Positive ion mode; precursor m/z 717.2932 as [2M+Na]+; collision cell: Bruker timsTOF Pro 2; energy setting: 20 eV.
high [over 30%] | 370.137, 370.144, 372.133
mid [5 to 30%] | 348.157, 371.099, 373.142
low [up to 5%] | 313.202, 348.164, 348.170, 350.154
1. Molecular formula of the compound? C17H22ClN5O
2. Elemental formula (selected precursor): C34H44Cl2N10NaO2+
